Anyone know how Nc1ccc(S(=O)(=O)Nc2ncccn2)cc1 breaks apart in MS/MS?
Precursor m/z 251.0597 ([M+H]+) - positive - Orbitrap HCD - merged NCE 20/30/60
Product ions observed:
65.0382,46% 80.0491,10% 92.0492,58%[C6H6N+] 94.0649,11%[C6H8N+] 96.0553,23%[C4H6N3+] 108.0441,49% 110.0597,16% 156.0111,100%[C6H6NO2S+] 174.0219,8% 185.0820,4% 251.0595,35%[C10H11N4O2S+]
